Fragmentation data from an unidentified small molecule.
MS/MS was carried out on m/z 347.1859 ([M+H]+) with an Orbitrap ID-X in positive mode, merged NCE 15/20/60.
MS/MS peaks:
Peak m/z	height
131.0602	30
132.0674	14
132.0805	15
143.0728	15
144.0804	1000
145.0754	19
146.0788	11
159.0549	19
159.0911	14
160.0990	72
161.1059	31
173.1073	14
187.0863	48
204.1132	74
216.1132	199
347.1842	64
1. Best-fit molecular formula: C21H22N4O
2. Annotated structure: CCn1cc(NC(=O)NCc2ccc3[nH]c(C)cc3c2)c2ccccc21
